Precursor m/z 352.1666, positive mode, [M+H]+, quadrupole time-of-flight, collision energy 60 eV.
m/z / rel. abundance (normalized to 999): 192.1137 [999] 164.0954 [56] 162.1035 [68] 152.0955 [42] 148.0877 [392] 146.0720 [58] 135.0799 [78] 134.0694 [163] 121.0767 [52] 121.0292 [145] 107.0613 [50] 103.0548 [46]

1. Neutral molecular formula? C20H21N3O3
2. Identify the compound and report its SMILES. C#CCOc1ccc(C(=O)N(C)c2ccc(N3CCOCC3)nc2)cc1
